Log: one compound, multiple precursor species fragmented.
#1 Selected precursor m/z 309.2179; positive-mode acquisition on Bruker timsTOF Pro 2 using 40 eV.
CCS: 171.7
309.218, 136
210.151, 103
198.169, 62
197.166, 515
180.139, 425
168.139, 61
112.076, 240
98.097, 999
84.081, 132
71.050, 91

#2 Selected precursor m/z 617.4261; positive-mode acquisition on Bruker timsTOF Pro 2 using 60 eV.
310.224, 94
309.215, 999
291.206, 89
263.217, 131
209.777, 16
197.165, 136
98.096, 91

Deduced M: 308.2106 from 309.2179 as [M+H]+; 308.2094 from 617.4261 as [2M+H]+.
Empirical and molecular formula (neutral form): C17H28N2O3
Which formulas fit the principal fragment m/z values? from the [2M+H]+ precursor, 309.215 C17H29N2O3+, 291.206 C17H27N2O2+, 197.165 C11H21N2O+, 98.096 C6H12N+
Identify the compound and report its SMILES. O=C(O)CC1(CN2CCC(CN3CCCCC3=O)CC2)CC1
Substance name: 2-[1-({4-[(2-oxopiperidin-1-yl)methyl]piperidin-1-yl}methyl)cyclopropyl]acetic acid
